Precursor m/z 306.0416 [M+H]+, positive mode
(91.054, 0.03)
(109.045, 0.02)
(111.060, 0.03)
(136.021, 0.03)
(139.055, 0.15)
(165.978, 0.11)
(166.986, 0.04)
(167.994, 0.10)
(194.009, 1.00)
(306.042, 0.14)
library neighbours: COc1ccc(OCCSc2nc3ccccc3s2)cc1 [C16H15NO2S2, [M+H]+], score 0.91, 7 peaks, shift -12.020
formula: C15H12FNOS2
rdbe: 10
groups: thioether, benzene ring, thiazole, aryl fluoride
smiles: Fc1ccccc1OCCSc1nc2ccccc2s1
instrument: Orbitrap ID-X
collision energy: NCE 30
